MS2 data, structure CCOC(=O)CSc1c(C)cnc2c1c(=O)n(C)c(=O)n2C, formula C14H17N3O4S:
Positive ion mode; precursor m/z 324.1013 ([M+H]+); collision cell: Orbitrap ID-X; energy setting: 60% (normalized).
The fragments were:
MZ = [125.029, 152.040, 153.048, 154.032, 165.048, 179.028, 180.035, 180.059, 191.069, 193.043, 193.085, 204.077, 208.054, 209.038, 222.034, 222.088, 223.059, 236.049, 237.057, 250.065]
rel_int = [6.3, 4.4, 13.5, 3.0, 2.3, 7.5, 3.7, 2.6, 13.5, 5.1, 2.4, 4.4, 2.7, 3.5, 7.1, 2.6, 6.3, 40.8, 100.0, 8.7]
assignment = ["", "", "", "", "", "", "", "C8H10N3S+", "", "", "", "C10H10N3O2+", "C9H10N3OS+", "", "C9H8N3O2S+", "", "", "C10H10N3O2S+", "", "C11H12N3O2S+"]
